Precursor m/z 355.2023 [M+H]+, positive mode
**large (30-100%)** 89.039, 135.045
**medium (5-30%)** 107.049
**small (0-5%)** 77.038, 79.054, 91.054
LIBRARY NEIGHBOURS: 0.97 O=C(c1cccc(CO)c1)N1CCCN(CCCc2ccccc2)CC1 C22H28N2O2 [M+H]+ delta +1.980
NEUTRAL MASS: 354.1943
FORMULA: C21H26N2O3
GROUPS: amide, alcohol, tertiary amine, benzene ring, morpholine
SMILES: CN(CC1OCCN(C)C1c1ccccc1)C(=O)c1cccc(CO)c1
INSTRUMENT: Bruker timsTOF Pro 2
COLLISION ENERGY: 60 eV
CCS: 190.5
